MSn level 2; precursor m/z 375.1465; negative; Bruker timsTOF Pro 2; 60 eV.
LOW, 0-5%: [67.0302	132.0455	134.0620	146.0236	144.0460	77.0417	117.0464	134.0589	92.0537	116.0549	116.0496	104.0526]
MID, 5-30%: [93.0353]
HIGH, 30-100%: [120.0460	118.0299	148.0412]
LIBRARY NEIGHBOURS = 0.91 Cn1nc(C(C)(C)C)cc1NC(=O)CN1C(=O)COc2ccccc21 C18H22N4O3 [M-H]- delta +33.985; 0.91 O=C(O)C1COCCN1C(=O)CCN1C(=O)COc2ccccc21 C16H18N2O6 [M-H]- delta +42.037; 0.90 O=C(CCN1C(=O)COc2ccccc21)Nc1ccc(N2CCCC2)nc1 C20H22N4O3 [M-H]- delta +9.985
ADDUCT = [M-H]-
CANDIDATE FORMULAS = C13H22ClFN8O2 (-0.1 ppm), C21H20N4O3 (+0.6 ppm), C15H26Cl2N6O (-2.0 ppm), C18H24ClF3N2O (+2.3 ppm); 100 CHNOPSFCl formulas within 10 ppm
FORMULA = C21H20N4O3
FRAGMENTS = 148.0412 C8H6NO2-; 120.0460 C7H6NO-; 118.0299 C7H4NO-; 93.0353 C6H5O-; 67.0302 C3H3N2-
SMILES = O=C(CN1C(=O)COc2ccccc21)NCc1ccccc1Cn1cccn1
NAME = 2-(3-oxo-3,4-dihydro-2H-1,4-benzoxazin-4-yl)-N-({2-[(1H-pyrazol-1-yl)methyl]phenyl}methyl)acetamide
